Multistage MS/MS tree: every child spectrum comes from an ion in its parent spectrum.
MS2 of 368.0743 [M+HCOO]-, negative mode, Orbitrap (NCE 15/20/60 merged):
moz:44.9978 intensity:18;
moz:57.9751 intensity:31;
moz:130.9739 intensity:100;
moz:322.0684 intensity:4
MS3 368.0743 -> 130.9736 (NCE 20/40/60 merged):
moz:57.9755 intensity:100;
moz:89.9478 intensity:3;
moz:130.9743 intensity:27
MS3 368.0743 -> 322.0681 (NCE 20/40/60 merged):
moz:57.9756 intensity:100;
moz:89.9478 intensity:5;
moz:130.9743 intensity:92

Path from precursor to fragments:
C15H18N3O4S2- -(C12H15NO4)-> C3H3N2S2-
C15H18N3O4S2- -(CH2O2)-> C14H16N3O2S2-
FORMULA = C14H17N3O2S2
NAME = N-(4-ethoxyphenyl)-3-[(5-methyl-1,3,4-thiadiazol-2-yl)sulfanyl]propanamide
SMILES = CCOc1ccc(NC(=O)CCSc2nnc(C)s2)cc1
